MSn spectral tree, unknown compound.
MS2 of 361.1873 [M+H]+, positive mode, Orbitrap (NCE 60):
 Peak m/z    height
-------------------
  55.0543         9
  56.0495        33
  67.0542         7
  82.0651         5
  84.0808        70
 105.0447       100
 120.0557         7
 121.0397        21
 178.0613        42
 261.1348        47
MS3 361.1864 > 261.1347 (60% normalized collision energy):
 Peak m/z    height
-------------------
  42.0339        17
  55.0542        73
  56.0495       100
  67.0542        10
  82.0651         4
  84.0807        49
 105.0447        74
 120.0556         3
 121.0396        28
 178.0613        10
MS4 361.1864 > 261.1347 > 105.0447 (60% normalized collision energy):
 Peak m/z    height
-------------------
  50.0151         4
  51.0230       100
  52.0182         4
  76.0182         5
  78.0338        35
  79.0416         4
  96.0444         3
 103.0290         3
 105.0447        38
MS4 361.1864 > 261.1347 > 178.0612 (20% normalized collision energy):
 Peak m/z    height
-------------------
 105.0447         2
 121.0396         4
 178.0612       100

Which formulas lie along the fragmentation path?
C18H25N4O4+ -(C5H8O2)-> C13H17N4O2+ -(C7H12N2O2)-> C6H5N2+
C18H25N4O4+ -(C5H8O2)-> C13H17N4O2+ -(C5H9N)-> C8H8N3O2+
Formula	C18H24N4O4
Smiles	CC(C)(C)OC(=O)N1CCC(OCc2nc(-c3ccncc3)no2)CC1
